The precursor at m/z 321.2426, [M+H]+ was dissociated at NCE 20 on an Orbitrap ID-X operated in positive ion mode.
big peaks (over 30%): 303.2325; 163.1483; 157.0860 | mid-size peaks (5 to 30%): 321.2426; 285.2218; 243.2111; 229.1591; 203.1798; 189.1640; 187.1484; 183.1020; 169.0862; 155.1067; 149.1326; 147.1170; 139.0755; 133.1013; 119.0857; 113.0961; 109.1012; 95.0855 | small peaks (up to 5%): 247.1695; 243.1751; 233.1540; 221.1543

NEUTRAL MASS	320.2351
PRECURSOR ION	C20H33O3+
FRAGMENTS	303.2325 C20H31O2+, 243.2111 C18H27+, 189.1640 C14H21+, 183.1020 C10H15O3+, 163.1483 C12H19+, 157.0860 C8H13O3+, 149.1326 C11H17+, 113.0961 C7H13O+
NEUTRAL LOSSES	H2O (water) to 303.2325
FORMULA	C20H32O3
RDBE	5
CLASS	Diterpenoids
NP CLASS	Terpenoids > Diterpenoids
GROUPS	carboxylic acid
SMILES	CC1=CCC2C(C)(C)CCCC2(C)C12CCC(C)(CC(=O)O)O2
NAME	Grindelic acid
